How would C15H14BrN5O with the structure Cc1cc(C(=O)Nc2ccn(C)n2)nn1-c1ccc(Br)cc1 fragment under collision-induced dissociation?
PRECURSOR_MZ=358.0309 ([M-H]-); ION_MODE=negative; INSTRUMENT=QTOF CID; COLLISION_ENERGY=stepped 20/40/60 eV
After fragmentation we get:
strong (>30%): 193.9604 234.9866 [C10H8BrN2-]
medium (5-30%): 78.9194 [Br-] 358.0291 [C15H13BrN5O-]
